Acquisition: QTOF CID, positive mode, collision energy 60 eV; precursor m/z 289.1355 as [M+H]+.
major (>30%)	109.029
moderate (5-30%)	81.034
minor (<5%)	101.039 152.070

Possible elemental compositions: C16H17FN2O2 (+2.8 ppm), C9H14F2N8O (+8.2 ppm), C11H20N4O3S (+9.1 ppm); 26 CHNOPSFCl formulas within 10 ppm
Give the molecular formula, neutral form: C16H17FN2O2
Detected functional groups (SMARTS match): amide; secondary amine; benzene ring; piperazine; furan; aryl fluoride
Can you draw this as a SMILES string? Cc1ccoc1C(=O)N1CCNC(c2cccc(F)c2)C1
